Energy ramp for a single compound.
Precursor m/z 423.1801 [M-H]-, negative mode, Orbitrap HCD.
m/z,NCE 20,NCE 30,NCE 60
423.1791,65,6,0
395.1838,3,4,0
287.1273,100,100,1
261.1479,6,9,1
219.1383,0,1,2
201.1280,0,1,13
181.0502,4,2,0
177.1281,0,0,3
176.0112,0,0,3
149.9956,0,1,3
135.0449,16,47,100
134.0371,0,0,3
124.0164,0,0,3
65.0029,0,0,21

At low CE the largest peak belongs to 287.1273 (C17H19O4-); by high CE, 135.0449 (C8H7O2-) is largest.
Question: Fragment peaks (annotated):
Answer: 287.1273 C17H19O4-, 201.1280 C14H17O-, 135.0449 C8H7O2-
Question: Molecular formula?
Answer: C25H28O6
Question: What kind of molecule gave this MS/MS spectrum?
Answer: Flavans
Question: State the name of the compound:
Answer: Nymphaeol a
Question: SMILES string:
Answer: c1(O)cc2c(c(O)c1CC=C(C)CCC=C(C)C)C(=O)CC(c1ccc(O)c(O)c1)O2
